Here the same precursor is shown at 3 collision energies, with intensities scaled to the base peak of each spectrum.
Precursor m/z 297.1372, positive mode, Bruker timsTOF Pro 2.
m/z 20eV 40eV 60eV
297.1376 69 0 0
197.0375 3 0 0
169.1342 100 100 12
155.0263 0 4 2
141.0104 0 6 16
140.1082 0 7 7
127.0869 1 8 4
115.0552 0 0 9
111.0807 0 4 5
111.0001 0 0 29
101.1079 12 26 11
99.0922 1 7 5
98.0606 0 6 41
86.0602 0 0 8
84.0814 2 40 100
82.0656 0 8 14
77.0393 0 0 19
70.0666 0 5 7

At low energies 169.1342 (C9H17N2O+) dominates the spectrum; 84.0814 (C5H10N+) does so at high energies.
Question: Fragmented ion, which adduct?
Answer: [M+H]+
Question: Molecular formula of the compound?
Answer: C15H21ClN2O2
Question: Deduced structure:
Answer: NCC1CCN(C(=O)CCCOc2ccccc2Cl)C1
